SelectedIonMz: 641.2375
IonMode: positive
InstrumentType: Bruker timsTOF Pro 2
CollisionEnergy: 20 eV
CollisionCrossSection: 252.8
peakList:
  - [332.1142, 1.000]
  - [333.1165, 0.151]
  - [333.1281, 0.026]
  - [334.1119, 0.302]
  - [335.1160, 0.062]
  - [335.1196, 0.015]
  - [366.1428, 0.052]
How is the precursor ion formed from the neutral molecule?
[2M+Na]+
Which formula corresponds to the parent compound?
C15H20ClN3O2
